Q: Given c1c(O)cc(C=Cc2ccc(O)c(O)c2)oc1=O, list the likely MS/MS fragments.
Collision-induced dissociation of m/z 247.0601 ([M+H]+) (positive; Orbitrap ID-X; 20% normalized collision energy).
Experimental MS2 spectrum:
strong (>30%): 163.0391 247.0604 [C13H11O5+]
medium (5-30%): 161.0598 168.9913 187.0018 201.0549 [C12H9O3+] 219.0656 [C12H11O4+] 229.0499 [C13H9O4+]
weak (<5%): 183.0444 [C12H7O2+] 187.0393
